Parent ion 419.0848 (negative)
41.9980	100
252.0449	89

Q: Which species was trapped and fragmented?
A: [M-H]-
Q: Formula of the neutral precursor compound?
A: C18H20N4O4S2
Q: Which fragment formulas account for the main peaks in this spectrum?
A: 252.0449 C10H10N3O3S-, 41.9980 CNO-
Q: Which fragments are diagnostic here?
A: 41.9980 = cyanate
Q: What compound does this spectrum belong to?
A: 5-[4-(DIMETHYLSULFAMOYL)PHENYL]-N-[1-(THIOPHEN-2-YL)PROPYL]-1,3,4-OXADIAZOLE-2-CARBOXAMIDE
Q: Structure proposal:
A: CCC(NC(=O)c1nnc(-c2ccc(S(=O)(=O)N(C)C)cc2)o1)c1cccs1
Q: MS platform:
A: Orbitrap ID-X
Q: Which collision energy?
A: NCE 20%
